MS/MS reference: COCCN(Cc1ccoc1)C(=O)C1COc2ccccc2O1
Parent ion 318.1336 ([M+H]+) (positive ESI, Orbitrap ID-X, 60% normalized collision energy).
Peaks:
s, over 30%: 81.033 [C5H5O+]
m, 5 to 30%: 53.038 [C4H5+]	55.018 [C3H3O+]	98.060 [C5H8NO+]
w, up to 5%: 44.049 [C2H6N+]	119.049 [C8H7O+]	135.044 [C8H7O2+]
